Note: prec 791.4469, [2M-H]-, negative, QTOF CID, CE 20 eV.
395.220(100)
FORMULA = C21H28N6O2
PRECURSOR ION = C42H55N12O4-
